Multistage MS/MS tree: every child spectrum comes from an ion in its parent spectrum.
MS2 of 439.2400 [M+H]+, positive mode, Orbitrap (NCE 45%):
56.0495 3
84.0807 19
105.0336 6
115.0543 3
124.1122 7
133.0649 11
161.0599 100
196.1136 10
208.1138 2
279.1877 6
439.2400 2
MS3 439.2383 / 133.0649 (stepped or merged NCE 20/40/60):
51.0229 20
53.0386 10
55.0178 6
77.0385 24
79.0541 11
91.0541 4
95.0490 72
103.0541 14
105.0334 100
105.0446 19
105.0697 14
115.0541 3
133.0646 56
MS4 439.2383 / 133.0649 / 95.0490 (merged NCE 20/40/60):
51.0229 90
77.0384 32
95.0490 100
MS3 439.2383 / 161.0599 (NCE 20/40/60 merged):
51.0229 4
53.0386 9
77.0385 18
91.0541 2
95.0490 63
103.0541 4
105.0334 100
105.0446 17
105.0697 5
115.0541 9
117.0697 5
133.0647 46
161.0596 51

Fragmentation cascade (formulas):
C26H32FN2O3+, minus C17H23FN2O2 gives C9H9O+, minus C3H2 gives C6H7O+
C26H32FN2O3+, minus C16H23FN2O gives C10H9O2+
Anyone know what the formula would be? C26H31FN2O3. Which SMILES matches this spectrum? O=C(CCC(=O)N1CCC(N2CCC(Oc3ccccc3F)CC2)CC1)c1ccccc1.
